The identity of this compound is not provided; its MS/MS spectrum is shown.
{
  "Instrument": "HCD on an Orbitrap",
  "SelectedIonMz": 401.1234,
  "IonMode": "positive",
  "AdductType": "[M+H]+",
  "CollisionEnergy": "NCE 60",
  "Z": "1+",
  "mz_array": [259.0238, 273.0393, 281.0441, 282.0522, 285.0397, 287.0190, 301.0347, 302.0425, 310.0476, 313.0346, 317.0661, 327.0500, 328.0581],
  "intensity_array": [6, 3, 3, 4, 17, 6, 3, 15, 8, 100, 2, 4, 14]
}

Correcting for [M+H]+, the parent compound comes out at 401.1234 - 1.0073 = 400.1161 Da.
The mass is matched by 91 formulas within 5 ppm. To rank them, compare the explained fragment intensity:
C21H20O8 +0.8 ppm, 100%
C13H21F5O8 +1.2 ppm, 100%
C19H22F2O5S +1.3 ppm, 100%
C17H31Cl2O2PS +0.5 ppm, 96%
Result: C21H20O8 (+0.8 ppm, RDBE 12). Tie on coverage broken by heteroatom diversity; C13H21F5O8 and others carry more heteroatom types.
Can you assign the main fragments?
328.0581 C17H12O7+, loss of C4H9O
313.0346 C16H9O7+, loss of C5H12O
310.0476 C17H10O6+, loss of C4H11O2
302.0425 C15H10O7+, loss of C6H11O
285.0397 C15H9O6+, loss of C6H12O2
Structure: COc1c2c(c(O)c3c(=O)c4c(OC)c(O)ccc4oc13)C1CCCC(C)(O2)O1 (C21H20O8).
A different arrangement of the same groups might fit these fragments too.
